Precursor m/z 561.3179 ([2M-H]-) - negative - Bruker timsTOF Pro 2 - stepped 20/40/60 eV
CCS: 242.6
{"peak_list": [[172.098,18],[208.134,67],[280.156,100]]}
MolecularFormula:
C15H23NO4
Give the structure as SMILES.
O=C(O)CCN(C(=O)C1CC=CCC1)C1CCOCC1
